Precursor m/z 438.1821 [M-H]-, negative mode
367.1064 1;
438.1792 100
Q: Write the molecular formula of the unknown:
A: C22H26ClN7O
Q: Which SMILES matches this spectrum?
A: C1CC1(c1nc2nc(N3CCCC(C(=O)N4CCCC4)C3)ccc2[nH]1)n1cc(Cl)cn1
Q: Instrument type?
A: Orbitrap ID-X
Q: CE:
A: NCE 20%
